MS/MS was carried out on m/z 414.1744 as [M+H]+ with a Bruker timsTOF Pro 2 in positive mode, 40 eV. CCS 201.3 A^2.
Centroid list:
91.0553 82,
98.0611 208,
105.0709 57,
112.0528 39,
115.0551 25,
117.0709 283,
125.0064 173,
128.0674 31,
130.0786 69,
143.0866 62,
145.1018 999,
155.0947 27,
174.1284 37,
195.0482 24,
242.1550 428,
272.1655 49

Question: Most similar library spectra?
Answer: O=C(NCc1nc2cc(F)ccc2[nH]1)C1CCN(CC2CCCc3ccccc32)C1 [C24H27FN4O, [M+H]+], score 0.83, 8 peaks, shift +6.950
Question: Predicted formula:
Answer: C23H27NO4S
Question: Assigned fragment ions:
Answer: 242.1550 C16H20NO+, 145.1018 C11H13+, 125.0064 C6H5OS+, 117.0709 C9H9+, 98.0611 C5H8NO+
Question: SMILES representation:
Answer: CC1(c2ccccc2)CC(NC(=O)C2(S(=O)(=O)c3ccccc3)CCOCC2)C1
